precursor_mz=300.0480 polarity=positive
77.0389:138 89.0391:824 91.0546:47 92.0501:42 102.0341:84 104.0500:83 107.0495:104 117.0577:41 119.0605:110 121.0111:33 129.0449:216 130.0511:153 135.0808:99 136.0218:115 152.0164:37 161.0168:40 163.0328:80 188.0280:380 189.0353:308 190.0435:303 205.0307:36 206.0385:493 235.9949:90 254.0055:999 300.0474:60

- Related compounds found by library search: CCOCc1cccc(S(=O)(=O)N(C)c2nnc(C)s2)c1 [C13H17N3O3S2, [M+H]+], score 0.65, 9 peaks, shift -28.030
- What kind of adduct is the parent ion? [M+H]+
- Monoisotopic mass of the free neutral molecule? 299.0398
- Possible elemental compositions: C8H14FN3O4S2 (-0.8 ppm), C9H7F2N7OS (+2.1 ppm), C11H13N3O3S2 (+3.0 ppm); 56 CHNOPSFCl formulas within 10 ppm
- MolecularFormula: C11H13N3O3S2
- Parent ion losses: C2H6O (ethanol) to 254.0055
- Top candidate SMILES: N(c1nncs1)S(=O)(=O)c1cccc(COCC)c1
- Instrument: Bruker timsTOF Pro 2
- Energy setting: stepped 20/40/60 eV
- CCS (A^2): 229.8
